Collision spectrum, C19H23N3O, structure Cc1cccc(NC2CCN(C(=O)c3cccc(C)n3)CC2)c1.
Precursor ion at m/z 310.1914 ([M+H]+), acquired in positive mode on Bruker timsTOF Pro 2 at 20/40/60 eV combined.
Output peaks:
Tall, >30%: 227.1190,203.1188,92.0497
Medium, 5-30%: 310.1923,209.1081,149.0716,120.0449,84.0809
